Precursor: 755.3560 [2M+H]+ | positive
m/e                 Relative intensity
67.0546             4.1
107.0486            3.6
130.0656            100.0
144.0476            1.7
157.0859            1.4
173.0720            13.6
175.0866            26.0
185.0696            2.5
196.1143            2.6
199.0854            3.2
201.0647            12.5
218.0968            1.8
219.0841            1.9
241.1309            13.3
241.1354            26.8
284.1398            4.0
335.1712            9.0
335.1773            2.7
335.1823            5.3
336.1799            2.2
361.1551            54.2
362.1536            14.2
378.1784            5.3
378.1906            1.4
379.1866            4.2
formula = C22H23N3O3
precursor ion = C44H47N6O6+
fragments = 361.1551 C22H21N2O3+, 284.1398 C16H18N3O2+, 241.1354 C15H17N2O+, 201.0647 C11H9N2O2+, 175.0866 C10H11N2O+, 173.0720 C10H9N2O+, 130.0656 C9H8N+, 67.0546 C5H7+
smiles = NC(=O)c1cn(CC(=O)NC2CC(COc3ccccc3)C2)c2ccccc12
instrument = Bruker timsTOF Pro 2
collision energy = 60 eV
ccs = 271.2
